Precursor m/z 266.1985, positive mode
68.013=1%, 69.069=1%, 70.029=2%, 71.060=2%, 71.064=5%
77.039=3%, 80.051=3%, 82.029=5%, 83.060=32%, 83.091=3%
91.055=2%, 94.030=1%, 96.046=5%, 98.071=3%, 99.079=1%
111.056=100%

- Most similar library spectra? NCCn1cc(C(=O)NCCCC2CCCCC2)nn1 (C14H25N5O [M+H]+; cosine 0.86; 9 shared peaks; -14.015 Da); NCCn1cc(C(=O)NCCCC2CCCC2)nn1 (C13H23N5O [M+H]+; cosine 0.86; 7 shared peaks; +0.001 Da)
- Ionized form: [M+H]+
- Possible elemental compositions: C10H24FN5O2 (-0.7 ppm), C11H28N3O2P (-2.6 ppm), C12H28ClN3O (-3.3 ppm), C13H23N5O (+3.6 ppm), C12H27NO5 (+8.7 ppm); 6 CHNOPSFCl formulas within 10 ppm
- Best-fit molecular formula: C13H23N5O
- Determine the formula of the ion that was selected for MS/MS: C13H24N5O+
- Main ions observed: 96.046 C5H6NO+, 82.029 C4H4NO+
- Any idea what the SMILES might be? C(CN)n1cc(C(=O)NCCC2CCCCC2)nn1
- Instrument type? Bruker timsTOF Pro 2
- Energy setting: 60 eV
